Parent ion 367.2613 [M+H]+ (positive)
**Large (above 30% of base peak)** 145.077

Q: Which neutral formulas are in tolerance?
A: C21H30N6 (+2.3 ppm), C20H37F3S (-7.6 ppm), C22H35FO3 (-8.2 ppm); 25 CHNOPSFCl formulas within 10 ppm
Q: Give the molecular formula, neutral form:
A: C21H30N6
Q: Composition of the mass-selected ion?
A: C21H31N6+
Q: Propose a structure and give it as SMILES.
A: Cc1cccn2c(CN(C)CC3CCCN(C)C3c3cnn(C)c3)cnc12
Q: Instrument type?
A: Bruker timsTOF Pro 2
Q: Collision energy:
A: 20 eV
Q: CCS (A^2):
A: 183.6
